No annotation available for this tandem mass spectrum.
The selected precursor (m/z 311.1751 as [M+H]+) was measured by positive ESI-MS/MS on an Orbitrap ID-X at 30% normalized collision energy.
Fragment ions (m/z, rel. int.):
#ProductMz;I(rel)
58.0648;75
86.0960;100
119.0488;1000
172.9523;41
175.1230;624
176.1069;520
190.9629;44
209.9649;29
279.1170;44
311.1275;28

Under [M+H]+, neutral M equals 311.1751 - 1.0073 = 310.1678 Da.
Within 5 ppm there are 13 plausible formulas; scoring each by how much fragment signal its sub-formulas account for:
C9H20F2N8O2 +0.3 ppm, 53%
C19H22N2O2 -1.0 ppm, 94%
C14H23ClN6 +1.8 ppm, 53%
C12H19FN8O +4.0 ppm, 94%
C16H23FN2O3 -4.7 ppm, 94%
Candidate C19H22N2O2 preferred (-1.0 ppm, RDBE 10); candidates such as C12H19FN8O achieve the same coverage only with more heteroatom kinds.
Product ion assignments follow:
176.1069 C11H14NO+, loss of C8H9NO
175.1230 C11H15N2+, loss of C8H8O2
119.0488 C8H7O+, loss of C11H16N2O
58.0648 C3H8N+, loss of C16H15NO2
So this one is 3-methyl-N-{1-methyl-2-[(3-methylbenzoyl)amino]ethyl}benzamide, C19H22N2O2, with SMILES Cc1cccc(C(=O)NCC(C)NC(=O)c2cccc(C)c2)c1.
Other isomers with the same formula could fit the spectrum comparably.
